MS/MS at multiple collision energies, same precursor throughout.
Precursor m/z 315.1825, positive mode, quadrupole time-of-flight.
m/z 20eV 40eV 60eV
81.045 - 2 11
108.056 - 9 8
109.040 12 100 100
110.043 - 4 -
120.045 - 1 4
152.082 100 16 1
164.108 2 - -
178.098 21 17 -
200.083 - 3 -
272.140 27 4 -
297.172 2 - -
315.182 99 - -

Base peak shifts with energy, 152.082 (C7H10N3O+) first, then 109.040 (C5H5N2O+) at the top of the ramp.
1. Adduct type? [M+H]+
2. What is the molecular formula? C17H22N4O2
3. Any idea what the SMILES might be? CCOc1ccccc1N1CCN(C(=O)c2cn(C)cn2)CC1
